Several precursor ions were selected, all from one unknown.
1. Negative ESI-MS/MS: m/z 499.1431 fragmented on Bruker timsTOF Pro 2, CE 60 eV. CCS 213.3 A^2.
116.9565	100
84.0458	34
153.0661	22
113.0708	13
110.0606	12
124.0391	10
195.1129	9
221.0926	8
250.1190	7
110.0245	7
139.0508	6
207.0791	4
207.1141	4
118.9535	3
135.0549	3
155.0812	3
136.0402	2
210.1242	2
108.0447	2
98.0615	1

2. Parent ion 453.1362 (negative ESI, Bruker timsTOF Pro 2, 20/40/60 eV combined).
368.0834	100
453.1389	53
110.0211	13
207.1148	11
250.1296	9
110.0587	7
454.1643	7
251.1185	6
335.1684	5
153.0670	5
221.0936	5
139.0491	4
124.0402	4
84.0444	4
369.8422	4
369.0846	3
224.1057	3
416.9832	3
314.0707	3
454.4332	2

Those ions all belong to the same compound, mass 454.1449 from 499.1431 as [M+HCOO]-, 454.1435 from 453.1362 as [M-H]-.
Predicted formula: C20H27ClN4O4S
Annotate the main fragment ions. from the [M+HCOO]- precursor, 153.0661 C7H9N2O2-; 116.9565 C4H2ClS-; 113.0708 C5H9N2O-; 110.0606 C6H8NO-; 84.0458 C4H6NO-
Top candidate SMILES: O=C(CCN1CCCC1=O)NCCNC(=O)C1CCCN(C(=O)c2cc(Cl)cs2)C1
